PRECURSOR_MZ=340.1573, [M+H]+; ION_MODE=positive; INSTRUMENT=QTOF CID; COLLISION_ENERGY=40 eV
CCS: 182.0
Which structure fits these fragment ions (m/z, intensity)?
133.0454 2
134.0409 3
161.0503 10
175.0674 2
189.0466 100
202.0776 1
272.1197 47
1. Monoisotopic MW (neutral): 339.1495
2. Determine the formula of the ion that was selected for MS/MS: C18H19FN5O+
3. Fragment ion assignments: 272.1197 C15H15FN3O+; 189.0466 C10H6FN2O+; 161.0503 C9H6FN2+
4. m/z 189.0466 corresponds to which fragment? C10H6FN2O+
5. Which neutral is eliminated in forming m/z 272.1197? C3H4N2
6. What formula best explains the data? C18H18FN5O
7. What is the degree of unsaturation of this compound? 12
8. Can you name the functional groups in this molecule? amide, benzene ring, pyrrolidine, pyrazole, aryl fluoride
9. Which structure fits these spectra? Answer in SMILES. O=C(c1ccc(-n2cccn2)c(F)c1)N1CCCC1Cn1cccn1
10. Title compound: 1-(2-fluoro-4-{2-[(1H-pyrazol-1-yl)methyl]pyrrolidine-1-carbonyl}phenyl)-1H-pyrazole
